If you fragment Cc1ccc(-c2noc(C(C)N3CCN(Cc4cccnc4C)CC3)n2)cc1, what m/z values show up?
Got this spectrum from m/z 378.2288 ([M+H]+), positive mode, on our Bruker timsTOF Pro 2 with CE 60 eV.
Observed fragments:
strong (> 30 %): [106.065]
medium (5–30 %): [108.081, 79.054, 77.039, 93.058, 84.081, 97.076]
weak (≤ 5 %): [113.108, 112.100, 78.034, 111.092, 120.081]
CCS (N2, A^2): 197.0
